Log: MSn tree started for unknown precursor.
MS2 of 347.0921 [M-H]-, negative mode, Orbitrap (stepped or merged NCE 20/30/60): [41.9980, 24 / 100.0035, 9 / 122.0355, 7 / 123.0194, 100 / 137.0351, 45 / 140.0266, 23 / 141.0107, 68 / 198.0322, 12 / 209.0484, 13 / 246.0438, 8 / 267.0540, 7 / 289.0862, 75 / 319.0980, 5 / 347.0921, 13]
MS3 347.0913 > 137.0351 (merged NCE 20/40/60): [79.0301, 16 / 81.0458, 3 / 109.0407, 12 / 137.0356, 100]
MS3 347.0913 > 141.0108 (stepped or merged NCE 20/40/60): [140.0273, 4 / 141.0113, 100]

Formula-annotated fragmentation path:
C16H16ClN4O3- -(C9H10N4O2)-> C7H6ClO-
Question: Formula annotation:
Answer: C16H17ClN4O3
Question: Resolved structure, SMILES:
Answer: Cc1cc(OCC(=O)NCCNC(=O)c2cnccn2)ccc1Cl
